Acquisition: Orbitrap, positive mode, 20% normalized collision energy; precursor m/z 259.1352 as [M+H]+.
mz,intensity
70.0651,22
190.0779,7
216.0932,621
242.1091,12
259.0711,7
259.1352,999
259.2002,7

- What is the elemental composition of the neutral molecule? C14H15FN4
- Common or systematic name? 2-(4-fluorophenyl)-6-(piperazin-1-yl)pyrazine
- Top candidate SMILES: Fc1ccc(-c2cncc(N3CCNCC3)n2)cc1
